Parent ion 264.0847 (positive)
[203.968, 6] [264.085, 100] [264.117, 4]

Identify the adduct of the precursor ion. [M+Na]+. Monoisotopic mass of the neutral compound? 241.0950. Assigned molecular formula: C11H15NO5. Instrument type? Orbitrap ID-X. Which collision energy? NCE 20%.
